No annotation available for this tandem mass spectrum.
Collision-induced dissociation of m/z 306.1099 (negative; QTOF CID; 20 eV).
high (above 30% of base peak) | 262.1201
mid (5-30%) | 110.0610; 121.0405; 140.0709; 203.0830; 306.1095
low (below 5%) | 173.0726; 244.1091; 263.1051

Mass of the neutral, [M-H]- basis: 306.1099 + 1.0073 = 307.1172 Da
Neutral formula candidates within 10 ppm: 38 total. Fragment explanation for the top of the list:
C14H17N3O5 +1.2 ppm, 100%
C12H19F2N3O2S +1.9 ppm, 92%
C11H18FN3O6 -2.6 ppm, 94%
C9H18ClN7O3 +3.9 ppm, 99%
Rather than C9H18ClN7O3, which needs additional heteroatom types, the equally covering C14H17N3O5 is selected (+1.2 ppm, RDBE 8).
Annotated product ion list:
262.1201 C13H16N3O3-, loss of carbon dioxide (CO2)
244.1091 C13H14N3O2-, loss of CH2O3
203.0830 C11H11N2O2-, loss of C3H5NO3
173.0726 C10H9N2O-, loss of C4H7NO4
140.0709 C7H10NO2-, loss of C7H6N2O3
121.0405 C6H5N2O-, loss of C8H11NO4
110.0610 C6H8NO-, loss of C8H8N2O4
Fragment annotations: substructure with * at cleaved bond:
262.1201 *c1cccc(C(=O)NC2(CC(N)=O)CCOCC2)n1
203.0830 *c1cccc(C(=O)NC2(*)CCOCC2)n1
140.0709 *C1(CC(N)=O)CCOCC1
121.0405 *NC(=O)c1cccc(*)n1
Answer: C14H17N3O5, NC(=O)CC1(NC(=O)c2cccc(C(=O)O)n2)CCOCC1
